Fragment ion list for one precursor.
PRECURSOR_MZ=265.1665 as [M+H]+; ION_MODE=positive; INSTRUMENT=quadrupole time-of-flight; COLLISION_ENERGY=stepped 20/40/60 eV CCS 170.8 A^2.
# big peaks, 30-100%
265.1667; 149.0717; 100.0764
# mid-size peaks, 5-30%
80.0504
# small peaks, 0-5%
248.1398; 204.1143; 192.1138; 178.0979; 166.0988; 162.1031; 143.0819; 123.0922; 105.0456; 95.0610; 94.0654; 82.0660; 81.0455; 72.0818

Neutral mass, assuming [M+H]+: 265.1665 - 1.0073 = 264.1592 Da.
At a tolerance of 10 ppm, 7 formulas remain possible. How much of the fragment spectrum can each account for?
C10H21FN4O3 -2.1 ppm, 35%
C13H20N4O2 +2.3 ppm, 100%
C11H25N2O3P -4.0 ppm, 31%
C8H21ClN8 +5.5 ppm, 82%
m/z 143.0819 unexplained by C8H21ClN8; explained by C13H20N4O2 as C6H11N2O2+.
best_formula=C13H20N4O2 ppm_error=+2.3 rdbe=6
Annotated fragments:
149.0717 C8H9N2O+, loss of C5H12N2O
123.0922 C7H11N2+, loss of C6H10N2O2
100.0764 C5H10NO+, loss of C8H11N3O
81.0455 C4H5N2+, loss of C9H16N2O2
80.0504 C5H6N+, loss of C8H15N3O2
The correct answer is 5-cyclopropyl-1-methyl-N-[(morpholin-2-yl)methyl]-1H-pyrazole-3-carboxamide, C13H20N4O2, SMILES Cn1nc(C(=O)NCC2CNCCO2)cc1C1CC1.
